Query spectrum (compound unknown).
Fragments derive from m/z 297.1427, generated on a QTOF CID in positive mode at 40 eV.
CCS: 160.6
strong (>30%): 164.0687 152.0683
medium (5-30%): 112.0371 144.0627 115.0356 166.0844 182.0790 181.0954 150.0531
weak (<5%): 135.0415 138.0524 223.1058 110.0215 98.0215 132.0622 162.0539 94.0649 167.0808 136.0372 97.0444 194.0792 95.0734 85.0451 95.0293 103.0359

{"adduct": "[M+H]+", "precursor_ion": "C12H20F3N2O3+", "fragments": "164.0687 C7H9F3N+, 152.0683 C6H9F3N+, 112.0371 C3H5F3N+", "formula": "C12H19F3N2O3", "groups": "amide, piperidine, trifluoromethyl", "smiles": "CCOCC(=O)N1CC(NC(C)=O)CCC1C(F)(F)F"}
